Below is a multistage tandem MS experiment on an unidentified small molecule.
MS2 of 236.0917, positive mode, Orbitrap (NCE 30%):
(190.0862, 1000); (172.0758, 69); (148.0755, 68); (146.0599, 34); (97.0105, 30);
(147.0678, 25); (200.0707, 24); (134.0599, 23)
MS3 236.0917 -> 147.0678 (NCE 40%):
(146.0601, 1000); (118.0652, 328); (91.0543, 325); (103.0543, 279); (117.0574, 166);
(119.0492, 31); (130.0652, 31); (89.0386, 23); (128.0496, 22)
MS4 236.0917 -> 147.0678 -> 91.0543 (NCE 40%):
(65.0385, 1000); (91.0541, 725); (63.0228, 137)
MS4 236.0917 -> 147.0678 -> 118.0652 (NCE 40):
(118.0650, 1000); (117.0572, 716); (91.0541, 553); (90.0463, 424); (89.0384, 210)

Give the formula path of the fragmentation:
C12H14NO4+ -(C3H5O3)-> C9H9NO+ -(C2H2NO)-> C7H7+
C12H14NO4+ -(C3H5O3)-> C9H9NO+ -(CHO)-> C8H8N+
Q: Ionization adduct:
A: [M+H]+
Q: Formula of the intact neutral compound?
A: C12H13NO4
Q: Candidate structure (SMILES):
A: CC(O)(CN1Cc2ccccc2C1=O)C(=O)O
